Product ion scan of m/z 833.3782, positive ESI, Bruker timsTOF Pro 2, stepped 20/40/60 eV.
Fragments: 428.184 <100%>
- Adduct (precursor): [2M+Na]+
- what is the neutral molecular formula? C25H27NO4
- Peak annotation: 428.184 C25H27NNaO4+
